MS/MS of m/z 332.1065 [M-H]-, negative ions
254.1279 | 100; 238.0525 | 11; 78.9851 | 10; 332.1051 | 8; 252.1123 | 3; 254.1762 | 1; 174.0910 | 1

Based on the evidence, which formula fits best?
C16H19N3O3S
What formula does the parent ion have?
C16H18N3O3S-
Functional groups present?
amide, aniline nitrogen, sulfonamide, benzene ring, pyridine
Canonical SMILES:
N(C(=O)CN(c1cc(C)ccc1C)S(C)(=O)=O)c1cccnc1
MS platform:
Orbitrap ID-X
Energy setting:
NCE 15
